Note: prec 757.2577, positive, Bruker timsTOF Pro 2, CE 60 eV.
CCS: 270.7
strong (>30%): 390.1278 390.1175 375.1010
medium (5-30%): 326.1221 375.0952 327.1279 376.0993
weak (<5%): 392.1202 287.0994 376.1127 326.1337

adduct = [2M+Na]+
formula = C20H21N3O2S
precursor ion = C40H42N6NaO4S2+
groups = amide; benzene ring; imidazole
smiles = Cc1nc2cc(C(=O)NCC3(S(C)=O)CC3)ccc2n1-c1ccccc1
name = N-[(1-methanesulfinylcyclopropyl)methyl]-2-methyl-1-phenyl-1H-1,3-benzodiazole-5-carboxamide
